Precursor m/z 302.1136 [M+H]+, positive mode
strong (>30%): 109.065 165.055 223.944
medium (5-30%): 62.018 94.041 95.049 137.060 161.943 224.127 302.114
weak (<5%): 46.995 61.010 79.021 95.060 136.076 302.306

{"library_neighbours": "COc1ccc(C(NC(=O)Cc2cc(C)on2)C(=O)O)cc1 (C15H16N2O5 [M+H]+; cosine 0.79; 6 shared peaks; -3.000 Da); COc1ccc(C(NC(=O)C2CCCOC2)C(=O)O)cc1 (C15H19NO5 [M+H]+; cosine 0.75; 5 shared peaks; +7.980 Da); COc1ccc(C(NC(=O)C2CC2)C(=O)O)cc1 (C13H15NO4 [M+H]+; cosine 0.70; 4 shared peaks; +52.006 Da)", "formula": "C15H15N3O4", "precursor_ion": "C15H16N3O4+", "smiles": "COc1ccc(C(NC(=O)c2cc(C)ncn2)C(=O)O)cc1", "instrument": "Orbitrap ID-X", "collision_energy": "stepped or merged NCE 15/20/60"}
